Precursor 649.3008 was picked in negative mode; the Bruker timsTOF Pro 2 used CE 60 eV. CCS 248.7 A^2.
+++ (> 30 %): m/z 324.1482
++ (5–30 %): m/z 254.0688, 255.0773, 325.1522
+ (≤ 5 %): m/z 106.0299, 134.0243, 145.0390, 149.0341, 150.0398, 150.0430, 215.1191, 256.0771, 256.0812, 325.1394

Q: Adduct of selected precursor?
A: [2M-H]-
Q: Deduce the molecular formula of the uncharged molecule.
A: C17H19N5O2
Q: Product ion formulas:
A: 324.1482 C17H18N5O2-, 254.0688 C12H8N5O2-
Q: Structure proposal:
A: O=c1nc(NCc2ccc(OC3CCCC3)cc2)[nH]c2[nH]ncc12
